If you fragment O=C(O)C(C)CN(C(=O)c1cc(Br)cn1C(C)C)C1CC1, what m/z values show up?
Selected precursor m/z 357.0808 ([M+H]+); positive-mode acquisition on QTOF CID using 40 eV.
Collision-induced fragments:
# above 30% of base peak
171.940 [C5H3BrNO+] / 213.987 [C8H9BrNO+]
# 5-30%
143.945 [C4H3BrN+]
